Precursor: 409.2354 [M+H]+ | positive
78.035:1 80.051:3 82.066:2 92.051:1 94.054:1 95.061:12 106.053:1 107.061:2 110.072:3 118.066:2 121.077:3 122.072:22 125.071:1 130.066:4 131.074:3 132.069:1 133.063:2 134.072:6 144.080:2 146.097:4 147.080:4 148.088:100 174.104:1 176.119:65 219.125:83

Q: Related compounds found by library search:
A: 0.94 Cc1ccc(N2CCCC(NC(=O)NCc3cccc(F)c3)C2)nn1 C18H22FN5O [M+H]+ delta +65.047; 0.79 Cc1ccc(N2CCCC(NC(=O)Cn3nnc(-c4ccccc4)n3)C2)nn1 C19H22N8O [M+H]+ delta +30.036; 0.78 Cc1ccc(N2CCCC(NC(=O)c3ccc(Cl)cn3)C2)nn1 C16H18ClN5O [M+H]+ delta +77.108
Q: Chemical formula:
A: C22H28N6O2
Q: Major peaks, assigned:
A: 219.125 C11H15N4O+; 176.119 C10H14N3+; 148.088 C8H10N3+
Q: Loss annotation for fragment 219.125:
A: C11H14N2O
Q: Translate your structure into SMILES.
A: Cc1ccc(N2CCCC(NC(=O)C(=O)N3CCC(c4ccncc4)CC3)C2)nn1
Q: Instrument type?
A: Bruker timsTOF Pro 2
Q: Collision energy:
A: 60 eV
Q: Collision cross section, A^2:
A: 189.8
